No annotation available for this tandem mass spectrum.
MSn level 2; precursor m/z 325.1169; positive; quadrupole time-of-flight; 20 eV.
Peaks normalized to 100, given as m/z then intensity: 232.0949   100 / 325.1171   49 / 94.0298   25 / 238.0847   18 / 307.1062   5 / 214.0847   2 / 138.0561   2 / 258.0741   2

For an [M+H]+ ion, the uncharged species has mass 325.1169 - 1.0073 = 324.1096 Da.
Accurate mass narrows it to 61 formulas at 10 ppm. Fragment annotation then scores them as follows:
C11H13FN8O3 +0.5 ppm, 100%
C12H17N6O3P -1.1 ppm, 100%
C16H15F3N2O2 +3.3 ppm, 100%
C14H12N8O2 +4.0 ppm, 100%
C18H16N2O4 -4.3 ppm, 100%
No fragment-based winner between C16H15F3N2O2 and C14H12N8O2; C16H15F3N2O2 is assigned (+3.3 ppm, RDBE 9).
Explained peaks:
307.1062 C16H14F3N2O+, loss of water (H2O)
232.0949 C11H13F3NO+, loss of C5H3NO
Bond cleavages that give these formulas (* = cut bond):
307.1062 *CCN(CC(*)c1ccc(C(F)(F)F)cc1)C(=O)c1ccc[nH]1
232.0949 *N1CCOC(c2ccc(C(F)(F)F)cc2)C1
The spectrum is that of 4-(1H-pyrrole-2-carbonyl)-2-[4-(trifluoromethyl)phenyl]morpholine, C16H15F3N2O2, SMILES O=C(c1ccc[nH]1)N1CCOC(c2ccc(C(F)(F)F)cc2)C1.
